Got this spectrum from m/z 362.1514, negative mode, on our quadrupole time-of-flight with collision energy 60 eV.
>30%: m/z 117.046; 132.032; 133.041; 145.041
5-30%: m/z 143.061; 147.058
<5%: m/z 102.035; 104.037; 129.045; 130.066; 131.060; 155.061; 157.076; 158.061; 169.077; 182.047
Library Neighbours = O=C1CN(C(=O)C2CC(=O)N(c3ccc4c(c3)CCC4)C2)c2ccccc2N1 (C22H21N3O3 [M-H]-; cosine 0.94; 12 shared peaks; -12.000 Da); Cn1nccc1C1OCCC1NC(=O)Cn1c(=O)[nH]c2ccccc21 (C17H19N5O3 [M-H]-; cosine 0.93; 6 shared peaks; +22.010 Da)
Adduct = [M-H]-
Candidate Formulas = C21H21N3O3 (+1.1 ppm), C11H19F6N7 (-5.3 ppm), C18H22F5NO (-9.6 ppm); 70 CHNOPSFCl formulas within 10 ppm
Formula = C21H21N3O3
Smiles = CCc1ccccc1N1CC(C(=O)N2CC(=O)Nc3ccccc32)CC1=O
Name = 4-[1-(2-ethylphenyl)-5-oxopyrrolidine-3-carbonyl]-1,2,3,4-tetrahydroquinoxalin-2-one
